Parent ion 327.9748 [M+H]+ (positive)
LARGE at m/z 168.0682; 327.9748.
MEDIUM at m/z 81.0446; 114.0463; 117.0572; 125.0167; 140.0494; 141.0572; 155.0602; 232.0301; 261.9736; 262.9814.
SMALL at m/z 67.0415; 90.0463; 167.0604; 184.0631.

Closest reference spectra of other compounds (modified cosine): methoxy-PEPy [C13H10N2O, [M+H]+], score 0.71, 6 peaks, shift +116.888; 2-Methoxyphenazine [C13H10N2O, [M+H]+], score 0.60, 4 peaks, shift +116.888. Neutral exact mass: 326.9677. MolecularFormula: C11H10BrN3O2S. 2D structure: NS(=O)(=O)c1cnccc1Nc1cccc(Br)c1. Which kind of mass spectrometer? Orbitrap ID-X, MSn scans merged into one pseudo-MS2. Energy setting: NCE 20/40/45/60 merged.
